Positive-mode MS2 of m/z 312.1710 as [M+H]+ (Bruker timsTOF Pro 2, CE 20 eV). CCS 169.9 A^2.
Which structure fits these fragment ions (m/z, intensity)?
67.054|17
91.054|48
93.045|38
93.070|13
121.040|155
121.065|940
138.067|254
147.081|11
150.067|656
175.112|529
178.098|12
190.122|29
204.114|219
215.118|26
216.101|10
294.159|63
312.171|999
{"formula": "C18H21N3O2", "groups": "amide, methoxy, benzene ring, pyrrolidine", "smiles": "COc1ccccc1CC1CCCN1C(=O)c1cnc(C)cn1"}
